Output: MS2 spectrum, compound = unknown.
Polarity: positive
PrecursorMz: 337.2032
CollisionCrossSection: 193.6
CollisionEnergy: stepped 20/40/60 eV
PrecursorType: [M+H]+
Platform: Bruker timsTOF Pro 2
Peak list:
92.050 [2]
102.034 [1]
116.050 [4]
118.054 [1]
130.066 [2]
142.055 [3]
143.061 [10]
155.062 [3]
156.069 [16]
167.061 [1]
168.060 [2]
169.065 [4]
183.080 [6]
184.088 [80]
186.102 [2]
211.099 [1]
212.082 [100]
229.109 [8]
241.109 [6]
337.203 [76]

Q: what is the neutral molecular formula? C20H24N4O. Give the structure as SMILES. Cc1ccc(Nc2cccc(C(=O)N3CCC3C3CCCC3)c2)nn1. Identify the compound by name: N-[3-(2-cyclopentylazetidine-1-carbonyl)phenyl]-6-methylpyridazin-3-amine.
